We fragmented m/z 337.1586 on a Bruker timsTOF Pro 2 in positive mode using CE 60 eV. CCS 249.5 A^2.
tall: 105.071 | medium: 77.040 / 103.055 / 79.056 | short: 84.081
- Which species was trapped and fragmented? [M+H]+
- Calculate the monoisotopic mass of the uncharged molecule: 336.1508
- Neutral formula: C17H24N2O3S
- Which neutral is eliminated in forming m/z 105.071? C9H16N2O3S
- Anything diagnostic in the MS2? 77.040 = phenyl
- Structure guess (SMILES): c1cc(C)cc(CS(=O)(=O)NC2CCN(C(=O)C3CC3)CC2)c1
